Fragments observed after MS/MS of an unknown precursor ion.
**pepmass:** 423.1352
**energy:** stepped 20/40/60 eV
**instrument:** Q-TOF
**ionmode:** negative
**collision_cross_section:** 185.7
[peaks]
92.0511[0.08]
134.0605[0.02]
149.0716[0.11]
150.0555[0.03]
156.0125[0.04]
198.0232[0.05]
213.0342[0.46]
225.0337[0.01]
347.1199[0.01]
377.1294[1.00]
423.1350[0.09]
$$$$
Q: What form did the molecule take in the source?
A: [M+HCOO]-
Q: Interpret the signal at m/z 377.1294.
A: C17H21N4O4S-
Q: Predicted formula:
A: C17H22N4O4S
Q: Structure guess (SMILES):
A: CNC(=O)c1ccc(S(=O)(=O)N2CC(CO)C(c3cnn(C)c3)C2)cc1
